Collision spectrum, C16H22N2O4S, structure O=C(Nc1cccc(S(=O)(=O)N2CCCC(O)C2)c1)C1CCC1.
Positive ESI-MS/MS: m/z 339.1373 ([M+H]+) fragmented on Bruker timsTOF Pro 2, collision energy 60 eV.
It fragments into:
**s, > 30 %** 68.050 [C4H6N+]; 82.065 [C5H8N+]; 83.049 [C5H7O+]; 83.073 [C5H9N+]; 91.054; 92.050 [C6H6N+]; 106.065 [C7H8N+]; 117.057; 118.066 [C8H8N+]; 128.063; 129.069; 130.066 [C9H8N+]; 131.074 [C9H9N+]; 146.060 [C9H8NO+]
**m, 5–30 %** 77.039 [C6H5+]; 84.080 [C5H10N+]
CCS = 178.2
